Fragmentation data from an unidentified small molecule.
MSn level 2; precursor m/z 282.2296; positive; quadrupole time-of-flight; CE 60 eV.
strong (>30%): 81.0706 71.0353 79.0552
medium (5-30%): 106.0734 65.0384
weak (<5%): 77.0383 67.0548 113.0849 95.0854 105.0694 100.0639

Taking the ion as [M+H]+, the neutral mass is 282.2296 - 1.0073 = 281.2223 Da.
Note: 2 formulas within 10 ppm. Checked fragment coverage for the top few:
C11H28FN5O2 -1.4 ppm, 23%
C14H27N5O +2.7 ppm, 100%
Going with C14H27N5O here - most fragments fit it, +2.7 ppm off, RDBE 4.
Observed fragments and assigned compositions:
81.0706 C6H9+, loss of C8H19N5O
79.0552 C6H7+, loss of C8H21N5O
71.0353 CH3N4+, loss of C13H25NO
65.0384 C5H5+, loss of C9H23N5O
For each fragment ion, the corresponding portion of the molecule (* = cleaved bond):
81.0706 *C1CCCCC1
71.0353 *c1nnnn1*
Taken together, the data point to 2-cyclohexyl-2-{[(1-propyl-1H-1,2,3,4-tetrazol-5-yl)methyl]amino}propan-1-ol (C14H27N5O; CCCn1nnnc1CNC(C)(CO)C1CCCCC1).
Stereoisomers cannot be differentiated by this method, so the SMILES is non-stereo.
